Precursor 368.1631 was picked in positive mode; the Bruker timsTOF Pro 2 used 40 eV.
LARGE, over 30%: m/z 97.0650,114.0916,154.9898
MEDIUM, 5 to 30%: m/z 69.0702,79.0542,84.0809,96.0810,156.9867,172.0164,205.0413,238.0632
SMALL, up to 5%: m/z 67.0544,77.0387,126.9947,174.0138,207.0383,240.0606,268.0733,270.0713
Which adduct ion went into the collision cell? [M+H]+. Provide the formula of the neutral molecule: C19H26ClNO4. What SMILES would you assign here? COC1(CNC(=O)c2cc(Cl)ccc2OC2CCCC2)CCOCC1. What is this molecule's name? 5-chloro-2-(cyclopentyloxy)-N-[(4-methoxyoxan-4-yl)methyl]benzamide.
